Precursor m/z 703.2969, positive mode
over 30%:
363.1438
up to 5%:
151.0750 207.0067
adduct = [2M+Na]+
formula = C18H20N4O3
precursor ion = C36H40N8NaO6+
groups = benzene ring; pyrazole
smiles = CCOC1(c2nnc(-c3cnn(-c4ccccc4C)c3)o2)CCOC1
name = 2-(3-ethoxyoxolan-3-yl)-5-[1-(2-methylphenyl)-1H-pyrazol-4-yl]-1,3,4-oxadiazole
instrument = Bruker timsTOF Pro 2
collision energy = 60 eV
ccs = 260.4
